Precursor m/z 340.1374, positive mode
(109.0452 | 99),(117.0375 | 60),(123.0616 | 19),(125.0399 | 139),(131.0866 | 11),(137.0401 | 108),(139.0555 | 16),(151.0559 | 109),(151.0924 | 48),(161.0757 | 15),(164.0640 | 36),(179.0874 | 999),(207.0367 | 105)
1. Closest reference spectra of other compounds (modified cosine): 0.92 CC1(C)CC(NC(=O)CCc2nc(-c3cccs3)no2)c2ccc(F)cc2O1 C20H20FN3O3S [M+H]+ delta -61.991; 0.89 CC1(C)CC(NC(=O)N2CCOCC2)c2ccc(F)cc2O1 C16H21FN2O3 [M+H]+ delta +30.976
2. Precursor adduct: [M+H]+
3. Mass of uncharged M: 339.1304
4. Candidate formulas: C14H27Cl2N3S (-0.4 ppm), C17H22FNO3S (-0.9 ppm), C20H21NO2S (+2.4 ppm), C8H21F3N5O4P (+5.3 ppm), C11H21N3O9 (+6.9 ppm); 53 CHNOPSFCl formulas within 10 ppm
5. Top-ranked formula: C17H22FNO3S
6. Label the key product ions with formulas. 179.0874 C11H12FO+; 164.0640 C10H9FO+; 151.0924 C10H12F+; 151.0559 C9H8FO+; 137.0401 C8H6FO+; 125.0399 C7H6FO+; 117.0375 C5H9OS+; 109.0452 C7H6F+
7. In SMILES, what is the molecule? CC1(C)CC(NC(=O)C2(O)CCSCC2)c2ccc(F)cc2O1
8. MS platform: Bruker timsTOF Pro 2
9. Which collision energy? 40 eV
10. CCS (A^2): 180.4
